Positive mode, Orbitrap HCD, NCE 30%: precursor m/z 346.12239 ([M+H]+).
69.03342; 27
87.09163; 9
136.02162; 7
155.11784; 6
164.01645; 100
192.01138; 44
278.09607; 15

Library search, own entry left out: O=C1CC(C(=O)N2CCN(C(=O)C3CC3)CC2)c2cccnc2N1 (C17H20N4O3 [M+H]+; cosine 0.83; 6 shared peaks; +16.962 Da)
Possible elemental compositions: C13H22ClF2NO5 (-1.0 ppm), C17H19N3O3S (+1.2 ppm), C17H17ClFN5 (-1.6 ppm), C14H23ClF3NOS (+2.9 ppm); 37 CHNOPSFCl formulas within 5 ppm
Anyone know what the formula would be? C17H19N3O3S
Best-matching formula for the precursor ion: C17H20N3O3S+
Deduced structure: O=C(Cn1c(=O)sc2ccccc21)N1CCN(C(=O)C2CC2)CC1
